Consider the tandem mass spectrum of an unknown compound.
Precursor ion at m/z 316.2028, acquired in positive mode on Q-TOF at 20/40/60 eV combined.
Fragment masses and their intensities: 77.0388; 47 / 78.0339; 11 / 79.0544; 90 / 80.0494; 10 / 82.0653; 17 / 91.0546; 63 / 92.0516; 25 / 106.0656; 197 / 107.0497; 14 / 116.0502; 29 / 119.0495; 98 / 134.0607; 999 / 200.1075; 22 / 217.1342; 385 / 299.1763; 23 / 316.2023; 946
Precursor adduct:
[M+H]+
Formula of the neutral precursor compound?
C18H25N3O2
State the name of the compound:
3-({2-oxo-[1,3'-bipiperidin]-1'-yl}methyl)benzamide
Q: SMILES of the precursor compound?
C(N)(=O)c1cccc(CN2CCCC(N3CCCCC3=O)C2)c1
